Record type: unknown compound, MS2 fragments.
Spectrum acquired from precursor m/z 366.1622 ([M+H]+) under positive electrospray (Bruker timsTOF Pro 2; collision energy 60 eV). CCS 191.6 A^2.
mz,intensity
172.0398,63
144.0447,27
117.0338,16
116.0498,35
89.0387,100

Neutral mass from [M+H]+: 366.1622 - 1.0073 = 365.1549 Da.
Accurate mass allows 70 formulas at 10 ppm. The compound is C21H20FN3O2 (+2.7 ppm, 13 rings plus double bonds).
Explaining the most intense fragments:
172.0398 C10H6NO2+, loss of C11H15FN2
144.0447 C9H6NO+, loss of C12H15FN2O
117.0338 C8H5O+, loss of C13H16FN3O
116.0498 C8H6N+, loss of C13H15FN2O2
89.0387 C7H5+, loss of C14H16FN3O2
Pieces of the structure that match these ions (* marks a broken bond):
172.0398 *C(=O)c1ccc(-c2cnco2)cc1
144.0447 *c1ccc(-c2cnco2)cc1
We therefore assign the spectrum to O=C(c1ccc(-c2cnco2)cc1)N1CCC(Nc2ccc(F)cc2)CC1, a compound of formula C21H20FN3O2.
